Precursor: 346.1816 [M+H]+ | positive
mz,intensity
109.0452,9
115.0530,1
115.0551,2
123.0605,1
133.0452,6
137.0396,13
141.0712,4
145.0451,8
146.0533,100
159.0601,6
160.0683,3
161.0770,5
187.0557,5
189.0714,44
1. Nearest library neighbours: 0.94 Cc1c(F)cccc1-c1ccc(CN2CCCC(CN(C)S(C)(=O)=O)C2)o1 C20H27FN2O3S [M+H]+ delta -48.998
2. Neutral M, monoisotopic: 345.1740
3. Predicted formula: C20H24FNO3
4. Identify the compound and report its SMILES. C(=O)(O)CCC1CCCN(Cc2ccc(-c3ccc(F)cc3C)o2)C1
5. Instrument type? Bruker timsTOF Pro 2
6. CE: 60 eV
7. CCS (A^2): 182.3
